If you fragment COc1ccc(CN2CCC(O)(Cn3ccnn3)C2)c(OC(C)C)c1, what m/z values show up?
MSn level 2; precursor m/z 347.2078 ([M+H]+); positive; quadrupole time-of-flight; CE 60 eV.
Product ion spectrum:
x:77.0400 | int:9 | annotation:C6H5+; x:79.0556 | int:10 | annotation:C6H7+; x:81.0709 | int:4 | annotation:C6H9+; x:94.0424 | int:8; x:109.0658 | int:34 | annotation:C7H9O+; x:137.0604 | int:100 | annotation:C8H9O2+
